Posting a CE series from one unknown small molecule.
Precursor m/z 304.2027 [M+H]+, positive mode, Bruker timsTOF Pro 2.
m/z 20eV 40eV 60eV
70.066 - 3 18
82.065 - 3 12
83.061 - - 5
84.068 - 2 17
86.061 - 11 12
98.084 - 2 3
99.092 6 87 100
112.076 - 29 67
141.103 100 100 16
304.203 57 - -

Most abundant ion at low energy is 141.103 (C7H13N2O+); at high energy it is 99.092 (C5H11N2+).
- MS2 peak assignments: 141.103 C7H13N2O+, 112.076 C6H10NO+, 99.092 C5H11N2+, 86.061 C4H8NO+, 84.068 C4H8N2+, 82.065 C5H8N+, 70.066 C4H8N+
- Write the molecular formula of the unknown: C17H25N3O2
- What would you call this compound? 3-(4-acetylpiperazin-1-yl)-N-(2,3-dimethylphenyl)propanamide
- Report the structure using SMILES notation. CC(=O)N1CCN(CCC(=O)Nc2cccc(C)c2C)CC1
